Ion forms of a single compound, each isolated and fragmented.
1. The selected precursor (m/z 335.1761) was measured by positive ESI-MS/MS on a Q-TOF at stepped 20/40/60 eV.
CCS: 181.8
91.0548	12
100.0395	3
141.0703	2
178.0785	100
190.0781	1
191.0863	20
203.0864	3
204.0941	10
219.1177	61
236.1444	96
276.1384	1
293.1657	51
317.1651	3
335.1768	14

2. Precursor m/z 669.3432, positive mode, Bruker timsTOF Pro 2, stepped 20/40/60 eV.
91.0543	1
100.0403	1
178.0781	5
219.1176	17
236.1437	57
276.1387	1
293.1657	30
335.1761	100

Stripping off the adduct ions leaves 334.1688 from 335.1761 as [M+H]+, 334.1680 from 669.3432 as [2M+H]+.
So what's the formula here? C21H22N2O2
Fragment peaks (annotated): from the [2M+H]+ precursor, 335.1761 C21H23N2O2+, 293.1657 C19H21N2O+, 236.1437 C17H18N+, 219.1176 C17H15+, 178.0781 C14H10+
Canonical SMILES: C12c3ccccc3C(CC1CNC(=O)CNC(C)=O)c1ccccc12
